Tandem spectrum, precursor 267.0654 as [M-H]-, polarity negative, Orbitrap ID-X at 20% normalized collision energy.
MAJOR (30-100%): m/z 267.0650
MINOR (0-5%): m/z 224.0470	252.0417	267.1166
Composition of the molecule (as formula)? C16H12O4. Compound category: Benzenoids / Anthracenes. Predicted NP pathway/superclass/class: Polyketides / Polycyclic aromatic polyketides / Anthraquinones and anthrones. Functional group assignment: ketone; phenol; methoxy; benzene ring. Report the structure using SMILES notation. COc1c(C)c(O)cc2c1C(=O)c1ccccc1C2=O. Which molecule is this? Rubiadin 1-methyl ether. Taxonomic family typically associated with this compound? Rubiaceae.
